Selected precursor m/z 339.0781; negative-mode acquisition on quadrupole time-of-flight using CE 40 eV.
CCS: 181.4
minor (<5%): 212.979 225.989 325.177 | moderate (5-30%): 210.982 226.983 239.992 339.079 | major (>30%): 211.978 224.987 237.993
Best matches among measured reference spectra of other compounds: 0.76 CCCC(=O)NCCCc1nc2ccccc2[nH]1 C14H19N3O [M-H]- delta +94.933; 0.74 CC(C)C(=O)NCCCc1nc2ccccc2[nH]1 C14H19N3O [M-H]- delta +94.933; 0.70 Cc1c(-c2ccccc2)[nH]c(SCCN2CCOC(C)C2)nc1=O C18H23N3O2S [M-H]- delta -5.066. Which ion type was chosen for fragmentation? [M-H]-. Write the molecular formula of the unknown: C15H18Cl2N4O. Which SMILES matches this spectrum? c1c(Cl)c(Cl)cc2nc(NCCN3CCCOCC3)cnc12.
